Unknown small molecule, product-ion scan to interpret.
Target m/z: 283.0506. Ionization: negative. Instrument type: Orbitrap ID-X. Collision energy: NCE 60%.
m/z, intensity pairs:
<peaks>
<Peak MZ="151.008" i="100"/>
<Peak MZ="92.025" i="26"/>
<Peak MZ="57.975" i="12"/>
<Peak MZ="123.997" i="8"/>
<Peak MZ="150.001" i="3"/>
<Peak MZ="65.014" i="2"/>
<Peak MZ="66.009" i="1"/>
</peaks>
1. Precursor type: [M-H]-
2. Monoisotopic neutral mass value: 284.0579
3. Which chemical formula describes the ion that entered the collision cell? C10H11N4O4S-
4. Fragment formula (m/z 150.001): C5H2N4S-
5. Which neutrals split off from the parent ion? C5H8O4 (an anhydropentose) to 151.008
6. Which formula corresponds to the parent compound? C10H12N4O4S
7. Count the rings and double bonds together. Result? 7
8. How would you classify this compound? Nucleosides, nucleotides, and analogues / Purine nucleosides
9. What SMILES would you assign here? OCC1OC(n2cnc3c(=S)nc[nH]c32)C(O)C1O
